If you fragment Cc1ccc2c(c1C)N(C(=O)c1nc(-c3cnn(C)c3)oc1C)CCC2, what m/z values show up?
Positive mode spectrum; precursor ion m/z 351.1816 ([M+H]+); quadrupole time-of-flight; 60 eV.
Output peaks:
93.045	140	C5H5N2+
120.056	999	C6H6N3+
148.051	319	C7H6N3O+
162.067	36	C8H8N3O+
Ion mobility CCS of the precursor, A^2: 183.5
